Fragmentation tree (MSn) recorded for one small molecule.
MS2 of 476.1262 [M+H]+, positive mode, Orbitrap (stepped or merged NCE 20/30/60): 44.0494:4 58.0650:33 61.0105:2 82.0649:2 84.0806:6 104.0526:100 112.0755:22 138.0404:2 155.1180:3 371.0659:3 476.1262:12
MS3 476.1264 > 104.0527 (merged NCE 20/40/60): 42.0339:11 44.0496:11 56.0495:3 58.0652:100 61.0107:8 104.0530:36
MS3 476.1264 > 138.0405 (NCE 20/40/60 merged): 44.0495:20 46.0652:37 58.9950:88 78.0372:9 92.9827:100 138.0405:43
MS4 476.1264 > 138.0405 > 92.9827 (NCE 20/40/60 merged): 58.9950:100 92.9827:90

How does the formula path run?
C20H31ClN3O2S3+ -(C16H21ClN2O2S2)-> C4H10NS+
C20H31ClN3O2S3+ -(C16H19ClN2O2S)-> C4H12NS2+ -(C2H7N)-> C2H5S2+
1. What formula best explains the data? C20H30ClN3O2S3
2. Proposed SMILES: CN(C)CCSSCCNC(=O)C1CCN(C(=O)CSc2ccc(Cl)cc2)CC1
3. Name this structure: 6H05
